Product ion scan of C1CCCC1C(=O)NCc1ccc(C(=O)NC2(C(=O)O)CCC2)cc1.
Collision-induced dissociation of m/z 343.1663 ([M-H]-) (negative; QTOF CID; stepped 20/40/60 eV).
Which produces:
112.0770: 50 C6H10NO-, 133.0654: 2, 186.0913: 5 C12H12NO-, 202.1243: 42 C13H16NO-, 244.1337: 6, 269.1284: 2 C16H17N2O2-, 271.1453: 55 C16H19N2O2-, 299.1762: 23 C18H23N2O2-, 315.1339: 5 C17H19N2O4-, 343.1668: 100 C19H23N2O4-.
